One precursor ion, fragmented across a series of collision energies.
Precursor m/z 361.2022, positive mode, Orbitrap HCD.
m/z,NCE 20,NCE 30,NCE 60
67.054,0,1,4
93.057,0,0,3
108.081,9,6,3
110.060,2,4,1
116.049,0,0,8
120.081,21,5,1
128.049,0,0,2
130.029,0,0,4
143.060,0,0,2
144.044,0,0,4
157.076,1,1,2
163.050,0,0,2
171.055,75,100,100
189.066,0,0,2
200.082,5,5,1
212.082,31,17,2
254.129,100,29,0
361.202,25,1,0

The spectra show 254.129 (C15H16N3O+) as the strongest signal at low energy, with 171.055 (C10H7N2O+) taking its place at high energy.
- Precursor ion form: [M+H]+
- Annotate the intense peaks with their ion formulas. 254.129 C15H16N3O+, 212.082 C12H10N3O+, 171.055 C10H7N2O+, 120.081 C8H10N+
- Which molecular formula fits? C22H24N4O
- Canonical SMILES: CN(c1ccccc1)C1CCN(C(=O)c2ccnn2-c2ccccc2)CC1
